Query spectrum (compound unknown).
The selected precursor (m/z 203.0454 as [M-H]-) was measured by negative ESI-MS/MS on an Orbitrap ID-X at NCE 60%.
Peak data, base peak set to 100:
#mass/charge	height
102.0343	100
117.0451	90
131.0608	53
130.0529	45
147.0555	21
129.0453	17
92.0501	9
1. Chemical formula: C10H8N2O3
2. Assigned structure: O=C(O)Cn1c(=O)cnc2ccccc21
